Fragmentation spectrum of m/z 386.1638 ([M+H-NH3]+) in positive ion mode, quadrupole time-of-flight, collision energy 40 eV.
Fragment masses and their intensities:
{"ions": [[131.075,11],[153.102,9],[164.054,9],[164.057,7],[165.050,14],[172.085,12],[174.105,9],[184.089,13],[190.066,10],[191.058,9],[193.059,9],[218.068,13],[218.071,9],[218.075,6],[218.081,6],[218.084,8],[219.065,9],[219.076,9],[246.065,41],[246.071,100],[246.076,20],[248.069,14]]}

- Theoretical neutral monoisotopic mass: 402.1838
- Proposed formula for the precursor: C19H24N5O2S+
- Assign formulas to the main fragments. 246.071 C12H12N3OS+; 184.089 C8H14N3S+; 165.050 C8H9N2S+; 153.102 C8H13N2O+; 131.075 C6H13NS+
- Which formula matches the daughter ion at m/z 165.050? C8H9N2S+
- Neutral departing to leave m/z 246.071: C7H12N2O
- Predicted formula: C19H26N6O2S
- Hydrogen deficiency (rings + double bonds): 10
- Annotated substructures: amide, urea, thioether, benzene ring, piperidine
- Tentative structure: S(CC(=O)N1CCCC(CNC(N)=O)C1)c1nncn1-c1ccccc1CC
